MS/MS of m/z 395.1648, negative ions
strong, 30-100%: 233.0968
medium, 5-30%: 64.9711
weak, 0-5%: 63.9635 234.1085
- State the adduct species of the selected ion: [M-H]-
- Formula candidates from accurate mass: C19H28N2O5S (+0.5 ppm), C16H26F6O4 (-3.7 ppm), C15H30ClN4O4P (+7.0 ppm), C19H35Cl2O2P (-7.8 ppm), C22H30F2S2 (-9.1 ppm); 112 CHNOPSFCl formulas within 10 ppm
- Empirical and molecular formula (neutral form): C19H28N2O5S
- Major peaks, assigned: 233.0968 C9H17N2O3S-; 64.9711 HO2S-; 63.9635 O2S-
- Any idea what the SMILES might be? CC(C)c1ccc(C(=O)O)cc1S(=O)(=O)N1CCN(CC2CCOC2)CC1
- Instrument: Bruker timsTOF Pro 2
- Collision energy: 40 eV
- CCS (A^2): 197.4
